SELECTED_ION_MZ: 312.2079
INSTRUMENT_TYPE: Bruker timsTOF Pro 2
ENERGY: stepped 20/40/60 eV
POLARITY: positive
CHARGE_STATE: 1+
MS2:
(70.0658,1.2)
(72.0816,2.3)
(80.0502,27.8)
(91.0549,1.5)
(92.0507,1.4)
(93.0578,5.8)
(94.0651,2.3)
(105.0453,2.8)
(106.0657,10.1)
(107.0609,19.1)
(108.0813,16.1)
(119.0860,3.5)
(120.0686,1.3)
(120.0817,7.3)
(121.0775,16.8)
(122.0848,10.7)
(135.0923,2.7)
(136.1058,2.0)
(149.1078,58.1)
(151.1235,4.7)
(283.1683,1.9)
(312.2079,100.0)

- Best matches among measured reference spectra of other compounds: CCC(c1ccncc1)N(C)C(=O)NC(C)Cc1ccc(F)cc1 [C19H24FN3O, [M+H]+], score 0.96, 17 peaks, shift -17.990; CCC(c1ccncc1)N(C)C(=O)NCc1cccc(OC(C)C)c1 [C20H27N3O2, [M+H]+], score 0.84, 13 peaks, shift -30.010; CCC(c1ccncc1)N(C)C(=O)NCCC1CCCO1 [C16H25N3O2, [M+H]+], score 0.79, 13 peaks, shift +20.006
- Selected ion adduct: [M+H]+
- Provide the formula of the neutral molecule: C19H25N3O
- Which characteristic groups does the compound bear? urea; benzene ring; pyridine
- Give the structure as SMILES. CCC(c1ccncc1)N(C)C(=O)NCCc1cccc(C)c1
- Chemical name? 1-methyl-3-[2-(3-methylphenyl)ethyl]-1-[1-(pyridin-4-yl)propyl]urea
